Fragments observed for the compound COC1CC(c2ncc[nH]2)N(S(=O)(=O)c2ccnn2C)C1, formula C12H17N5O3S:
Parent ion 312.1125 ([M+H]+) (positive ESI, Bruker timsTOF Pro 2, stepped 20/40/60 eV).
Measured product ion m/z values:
**> 30 %** 95.0608 [C5H7N2+],312.1132 [C12H18N5O3S+]
**5–30 %** 73.0528,107.0595 [C6H7N2+],119.0608 [C7H7N2+],122.0717 [C6H8N3+],145.0070 [C4H5N2O2S+],280.0867 [C11H14N5O2S+]
**≤ 5 %** 69.0453 [C3H5N2+],97.0402,129.0121 [C4H5N2OS+],244.0756 [C9H14N3O3S+]
Collision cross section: 164.6
